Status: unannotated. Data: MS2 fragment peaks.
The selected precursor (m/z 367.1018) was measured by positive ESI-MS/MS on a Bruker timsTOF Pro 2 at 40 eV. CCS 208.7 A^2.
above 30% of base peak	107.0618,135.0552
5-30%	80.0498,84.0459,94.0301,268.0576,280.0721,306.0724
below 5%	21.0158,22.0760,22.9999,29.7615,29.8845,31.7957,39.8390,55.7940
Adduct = [M+H]+
Neutral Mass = 366.0940
Precursor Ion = C16H14F3N4O3+
Fragments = 280.0721 C15H10N3O3+, 135.0552 C7H7N2O+
Formula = C16H13F3N4O3
Rdbe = 11
Groups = amide; lactam; benzene ring; pyrimidine; trifluoromethyl
Smiles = O=C1COc2c(cc(C(F)(F)F)cc2NC(=O)c2cnc(C)nc2C)N1
